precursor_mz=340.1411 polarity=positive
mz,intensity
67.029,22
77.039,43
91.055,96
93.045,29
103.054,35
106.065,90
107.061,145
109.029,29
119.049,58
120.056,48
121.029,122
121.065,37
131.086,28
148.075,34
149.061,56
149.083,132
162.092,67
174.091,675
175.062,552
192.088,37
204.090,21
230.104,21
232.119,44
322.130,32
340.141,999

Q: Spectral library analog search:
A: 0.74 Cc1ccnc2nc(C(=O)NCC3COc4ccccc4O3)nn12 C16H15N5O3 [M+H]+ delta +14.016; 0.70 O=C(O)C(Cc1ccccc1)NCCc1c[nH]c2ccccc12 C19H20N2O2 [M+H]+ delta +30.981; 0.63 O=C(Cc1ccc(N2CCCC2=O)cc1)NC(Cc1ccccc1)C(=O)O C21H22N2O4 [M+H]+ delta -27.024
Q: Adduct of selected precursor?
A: [M+H]+
Q: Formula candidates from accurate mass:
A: C17H17N5O3 (+2.0 ppm), C11H19F2N5O5 (-4.7 ppm), C22H17N3O (-9.8 ppm); 49 CHNOPSFCl formulas within 10 ppm
Q: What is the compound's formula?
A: C17H17N5O3
Q: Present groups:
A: amide, benzene ring, pyrimidine
Q: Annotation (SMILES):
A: Cc1cc(C)n2nc(C(=O)NCC3COc4ccccc4O3)nc2n1
Q: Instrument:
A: Bruker timsTOF Pro 2
Q: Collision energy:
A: stepped 20/40/60 eV
Q: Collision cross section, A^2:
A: 172.9
